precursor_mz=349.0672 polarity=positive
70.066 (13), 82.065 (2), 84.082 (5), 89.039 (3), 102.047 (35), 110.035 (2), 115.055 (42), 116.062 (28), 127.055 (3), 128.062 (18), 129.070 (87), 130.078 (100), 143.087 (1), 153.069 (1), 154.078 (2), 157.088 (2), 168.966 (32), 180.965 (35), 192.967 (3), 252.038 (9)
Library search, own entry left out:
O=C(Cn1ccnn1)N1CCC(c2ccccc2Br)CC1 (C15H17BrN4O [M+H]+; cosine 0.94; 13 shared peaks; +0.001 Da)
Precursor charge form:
[M+H]+
Predicted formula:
C15H17BrN4O
Formula, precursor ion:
C15H18BrN4O+
What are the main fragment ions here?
180.965 C8H6Br+; 130.078 C10H10+; 129.070 C10H9+; 115.055 C9H7+; 102.047 C8H6+
Contained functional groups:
amide; benzene ring; piperidine; aryl bromide
Structure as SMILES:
O=C(Cn1ccnn1)N1CCC(c2cccc(Br)c2)CC1
Which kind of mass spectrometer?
Bruker timsTOF Pro 2
Energy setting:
60 eV
Collision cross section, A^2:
183.6
